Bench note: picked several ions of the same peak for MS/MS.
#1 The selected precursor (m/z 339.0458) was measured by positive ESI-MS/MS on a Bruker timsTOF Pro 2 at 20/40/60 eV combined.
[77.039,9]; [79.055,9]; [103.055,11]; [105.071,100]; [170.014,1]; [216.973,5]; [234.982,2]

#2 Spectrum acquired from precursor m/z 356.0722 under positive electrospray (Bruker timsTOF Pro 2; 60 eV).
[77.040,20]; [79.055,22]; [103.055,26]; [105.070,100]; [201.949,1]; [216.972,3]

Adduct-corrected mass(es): 338.0385 from 339.0458 as [M+H]+; 338.0384 from 356.0722 as [M+NH4]+.
formula: C16H15ClO4S
fragments: from the [M+NH4]+ precursor, 105.070 C8H9+; 103.055 C8H7+; 79.055 C6H7+; 77.040 C6H5+
smiles: O=S(=O)(CCc1ccccc1)c1cc2c(cc1Cl)OCCO2
